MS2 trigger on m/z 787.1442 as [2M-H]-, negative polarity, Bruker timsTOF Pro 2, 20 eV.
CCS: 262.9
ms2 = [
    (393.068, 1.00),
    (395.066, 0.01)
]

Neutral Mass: 394.0754
Formula: C18H19ClN2O4S
